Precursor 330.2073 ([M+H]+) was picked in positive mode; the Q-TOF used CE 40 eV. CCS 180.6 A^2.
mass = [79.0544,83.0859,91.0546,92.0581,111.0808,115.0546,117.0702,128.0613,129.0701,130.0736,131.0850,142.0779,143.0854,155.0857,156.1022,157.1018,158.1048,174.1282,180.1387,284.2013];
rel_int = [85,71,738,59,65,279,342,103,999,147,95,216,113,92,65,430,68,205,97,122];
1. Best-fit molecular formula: C20H27NO3
2. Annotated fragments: 157.1018 C12H13+, 129.0701 C10H9+, 91.0546 C7H7+
3. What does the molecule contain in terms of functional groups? carboxylic acid; amide; benzene ring; pyrrolidine
4. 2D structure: CC(C)CC(CC(=O)O)C(=O)N1CC2CC(c3ccccc3)C2C1
5. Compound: rac-5-methyl-3-[(1R,5S,6R)-6-phenyl-3-azabicyclo[3.2.0]heptane-3-carbonyl]hexanoic acid
